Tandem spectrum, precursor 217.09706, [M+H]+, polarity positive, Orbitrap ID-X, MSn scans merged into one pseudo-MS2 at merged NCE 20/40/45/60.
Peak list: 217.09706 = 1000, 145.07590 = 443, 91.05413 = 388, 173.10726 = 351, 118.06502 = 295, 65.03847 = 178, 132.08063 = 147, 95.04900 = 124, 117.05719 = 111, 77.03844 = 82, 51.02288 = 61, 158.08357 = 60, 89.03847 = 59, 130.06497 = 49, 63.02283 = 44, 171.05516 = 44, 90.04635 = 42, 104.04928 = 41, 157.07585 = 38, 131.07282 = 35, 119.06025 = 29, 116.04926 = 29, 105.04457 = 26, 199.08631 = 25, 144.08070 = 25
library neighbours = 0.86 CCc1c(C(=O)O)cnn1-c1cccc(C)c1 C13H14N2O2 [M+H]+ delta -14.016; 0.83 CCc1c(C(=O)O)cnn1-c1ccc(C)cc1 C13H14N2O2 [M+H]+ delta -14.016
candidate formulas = C12H12N2O2 (-0.4 ppm), C7H13ClN6 (+3.5 ppm), C7H15F3N2S (-4.7 ppm); 4 CHNOPSFCl formulas within 5 ppm
formula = C12H12N2O2
precursor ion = C12H13N2O2+
neutral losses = CO2 (carbon dioxide) to 173.10726
smiles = C(=O)(O)c1cnn(-c2ccccc2)c1CC
